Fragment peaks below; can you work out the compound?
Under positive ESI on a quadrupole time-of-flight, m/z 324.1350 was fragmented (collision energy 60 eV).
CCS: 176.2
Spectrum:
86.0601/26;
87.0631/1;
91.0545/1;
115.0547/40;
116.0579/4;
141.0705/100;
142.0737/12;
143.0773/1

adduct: [M+H]+
precursor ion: C18H18N3O3+
fragments: 141.0705 C11H9+, 86.0601 C4H8NO+
formula: C18H17N3O3
smiles: c1cccc2ccc(CC(=O)N3CCOCC3c3ncon3)cc12
